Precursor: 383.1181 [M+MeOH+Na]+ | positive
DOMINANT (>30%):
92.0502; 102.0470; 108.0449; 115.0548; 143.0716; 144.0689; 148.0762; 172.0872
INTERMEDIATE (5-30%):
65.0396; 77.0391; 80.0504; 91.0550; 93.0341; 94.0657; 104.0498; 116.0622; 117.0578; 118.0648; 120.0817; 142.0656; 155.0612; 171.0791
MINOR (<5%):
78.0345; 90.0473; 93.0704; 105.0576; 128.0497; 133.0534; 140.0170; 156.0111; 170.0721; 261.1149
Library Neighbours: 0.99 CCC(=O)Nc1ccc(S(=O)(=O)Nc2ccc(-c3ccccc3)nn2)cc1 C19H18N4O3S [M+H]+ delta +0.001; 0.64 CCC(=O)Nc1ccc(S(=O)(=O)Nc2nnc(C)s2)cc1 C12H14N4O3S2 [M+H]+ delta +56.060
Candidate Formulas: C12H20Cl2F2N4 (-2.0 ppm), C12H16N4O7 (+2.3 ppm), C15H15F3N2O3 (-2.5 ppm), C12H17ClN6O3 (-7.3 ppm), C13H20F3O4P (-7.5 ppm); 73 CHNOPSFCl formulas within 10 ppm
Formula: C15H15F3N2O3
Groups: carboxylic acid; amide; aniline nitrogen; benzene ring; trifluoromethyl
Smiles: O=C(O)C1(C(=O)Nc2cccc(NCC(F)(F)F)c2)CC=CC1
Instrument: Bruker timsTOF Pro 2
Collision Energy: 60 eV
Ccs: 199.6
